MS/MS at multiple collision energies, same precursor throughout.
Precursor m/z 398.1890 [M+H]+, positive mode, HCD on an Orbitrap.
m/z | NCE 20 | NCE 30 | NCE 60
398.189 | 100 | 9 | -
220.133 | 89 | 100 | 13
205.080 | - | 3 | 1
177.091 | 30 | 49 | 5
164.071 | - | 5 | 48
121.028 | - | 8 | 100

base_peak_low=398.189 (C22H28N3O2S+); base_peak_high=121.028 (C7H5O2+)
{"fragments": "220.133 C13H18NO2+; 177.091 C11H13O2+; 164.071 C9H10NO2+; 121.028 C7H5O2+", "formula": "C22H27N3O2S", "smiles": "CCCCOc1ccc(C(=O)NCCn2nc(C)c(-c3ccsc3)c2C)cc1"}
